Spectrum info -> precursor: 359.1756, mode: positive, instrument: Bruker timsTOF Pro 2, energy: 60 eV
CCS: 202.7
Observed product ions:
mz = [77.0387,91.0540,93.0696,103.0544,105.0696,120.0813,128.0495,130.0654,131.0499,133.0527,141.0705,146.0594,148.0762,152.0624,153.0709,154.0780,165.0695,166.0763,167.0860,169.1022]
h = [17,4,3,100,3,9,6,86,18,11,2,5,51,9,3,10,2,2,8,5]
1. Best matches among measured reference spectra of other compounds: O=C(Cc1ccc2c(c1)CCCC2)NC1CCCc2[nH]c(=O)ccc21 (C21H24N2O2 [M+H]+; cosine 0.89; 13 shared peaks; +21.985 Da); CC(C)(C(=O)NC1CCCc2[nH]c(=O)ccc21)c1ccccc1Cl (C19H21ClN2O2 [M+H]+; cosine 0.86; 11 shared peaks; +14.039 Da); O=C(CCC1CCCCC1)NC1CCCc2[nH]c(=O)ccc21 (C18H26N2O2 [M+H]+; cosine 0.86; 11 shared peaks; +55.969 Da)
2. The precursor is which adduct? [M+H]+
3. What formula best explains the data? C23H22N2O2
4. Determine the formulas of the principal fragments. 148.0762 C9H10NO+, 133.0527 C8H7NO+, 131.0499 C9H7O+, 130.0654 C9H8N+, 77.0387 C6H5+
5. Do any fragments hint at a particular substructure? 77.0387 = phenyl
6. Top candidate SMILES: Cc1cccc(-c2cccc(C(=O)NC3CCCc4[nH]c(=O)ccc43)c2)c1
